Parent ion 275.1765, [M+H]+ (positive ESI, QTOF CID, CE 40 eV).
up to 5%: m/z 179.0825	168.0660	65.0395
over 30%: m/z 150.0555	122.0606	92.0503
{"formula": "C16H22N2O2", "smiles": "COc1cc(C)cnc1C(=O)N1CC(C)(C)C1C1CC1"}
